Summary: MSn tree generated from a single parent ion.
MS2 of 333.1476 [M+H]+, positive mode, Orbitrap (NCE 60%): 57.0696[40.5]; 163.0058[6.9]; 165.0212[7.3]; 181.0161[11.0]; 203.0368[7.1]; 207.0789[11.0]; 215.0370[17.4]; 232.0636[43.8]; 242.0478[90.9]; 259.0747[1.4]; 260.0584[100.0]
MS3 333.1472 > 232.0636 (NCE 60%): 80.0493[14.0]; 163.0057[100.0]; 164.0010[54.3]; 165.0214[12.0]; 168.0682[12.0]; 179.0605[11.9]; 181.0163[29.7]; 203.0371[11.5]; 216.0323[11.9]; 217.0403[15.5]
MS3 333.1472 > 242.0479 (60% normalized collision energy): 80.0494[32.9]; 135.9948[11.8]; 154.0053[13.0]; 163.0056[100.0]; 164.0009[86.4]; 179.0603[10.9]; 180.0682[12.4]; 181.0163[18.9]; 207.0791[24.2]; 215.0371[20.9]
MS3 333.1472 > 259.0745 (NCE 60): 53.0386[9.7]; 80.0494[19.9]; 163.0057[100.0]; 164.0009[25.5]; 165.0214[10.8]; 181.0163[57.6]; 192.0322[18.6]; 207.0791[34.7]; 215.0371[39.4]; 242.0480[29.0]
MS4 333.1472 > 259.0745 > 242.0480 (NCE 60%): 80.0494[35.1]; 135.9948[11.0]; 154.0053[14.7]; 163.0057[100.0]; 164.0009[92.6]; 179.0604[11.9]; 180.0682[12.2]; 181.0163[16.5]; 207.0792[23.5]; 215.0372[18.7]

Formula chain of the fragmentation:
C17H22ClN4O+ -(C5H11NO)-> C12H11ClN3+
C17H22ClN4O+ -(C4H13NO)-> C13H9ClN3+
C17H22ClN4O+ -(C4H10O)-> C13H12ClN4+ -(H3N)-> C13H9ClN3+
1. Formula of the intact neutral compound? C17H21ClN4O
2. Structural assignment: CC(C)(C)NC(=O)C1CCN(c2cnc3cc(Cl)ccc3n2)C1
